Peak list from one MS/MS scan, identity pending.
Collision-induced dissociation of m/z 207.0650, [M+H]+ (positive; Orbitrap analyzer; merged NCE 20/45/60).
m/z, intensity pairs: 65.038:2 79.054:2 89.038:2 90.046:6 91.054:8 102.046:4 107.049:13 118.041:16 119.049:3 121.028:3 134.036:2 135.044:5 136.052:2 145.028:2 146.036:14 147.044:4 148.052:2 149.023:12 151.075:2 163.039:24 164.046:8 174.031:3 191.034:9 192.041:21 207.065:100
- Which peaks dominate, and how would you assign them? 192.041 C10H8O4+, 163.039 C9H7O3+, 149.023 C8H5O3+, 146.036 C9H6O2+, 118.041 C8H6O+
- State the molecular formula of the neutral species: C11H10O4
- In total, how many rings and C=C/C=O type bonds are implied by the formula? 7
- Structural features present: methoxy, benzene ring
- Which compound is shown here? 7,8-Dimethoxycoumarin
- Proposed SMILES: COc1ccc2ccc(=O)oc2c1OC
